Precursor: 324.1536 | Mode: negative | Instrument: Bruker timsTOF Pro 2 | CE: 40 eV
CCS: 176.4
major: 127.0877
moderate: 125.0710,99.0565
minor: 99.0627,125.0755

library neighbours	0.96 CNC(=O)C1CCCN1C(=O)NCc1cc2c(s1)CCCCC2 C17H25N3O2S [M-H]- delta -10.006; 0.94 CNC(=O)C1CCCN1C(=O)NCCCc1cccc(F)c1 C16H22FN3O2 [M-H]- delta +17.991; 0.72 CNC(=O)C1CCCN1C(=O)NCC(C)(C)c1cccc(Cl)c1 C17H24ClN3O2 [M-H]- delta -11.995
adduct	[M-H]-
neutral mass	325.1602
candidate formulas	C16H21F2N3O2 (+2.1 ppm), C10H23N5O7 (+3.5 ppm), C22H19N3 (+9.2 ppm); 29 CHNOPSFCl formulas within 10 ppm
formula	C16H21F2N3O2
fragments	127.0877 C6H11N2O-; 125.0710 C6H9N2O-; 99.0565 C4H7N2O-
groups	amide, urea, benzene ring, pyrrolidine, aryl fluoride
smiles	Fc1ccc(C(C)CNC(=O)N2CCCC2C(=O)NC)cc1F
